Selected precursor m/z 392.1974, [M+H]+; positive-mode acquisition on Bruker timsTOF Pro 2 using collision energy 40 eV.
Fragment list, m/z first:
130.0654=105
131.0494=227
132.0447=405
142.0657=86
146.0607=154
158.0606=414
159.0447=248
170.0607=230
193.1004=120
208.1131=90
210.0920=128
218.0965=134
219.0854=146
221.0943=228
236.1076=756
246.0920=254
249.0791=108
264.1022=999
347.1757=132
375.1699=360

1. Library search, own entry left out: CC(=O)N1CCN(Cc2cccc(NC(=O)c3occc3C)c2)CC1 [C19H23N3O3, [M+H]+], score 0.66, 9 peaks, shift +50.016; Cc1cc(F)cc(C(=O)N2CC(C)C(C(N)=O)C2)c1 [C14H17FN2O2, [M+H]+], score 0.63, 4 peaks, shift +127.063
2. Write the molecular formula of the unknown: C23H25N3O3
3. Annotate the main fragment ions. 264.1022 C17H14NO2+, 236.1076 C16H14NO+, 158.0606 C10H8NO+
4. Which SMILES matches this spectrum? c1cccc2c1OCC(C(=O)Nc1cccc(CN3CCC(C(N)=O)CC3)c1)=C2
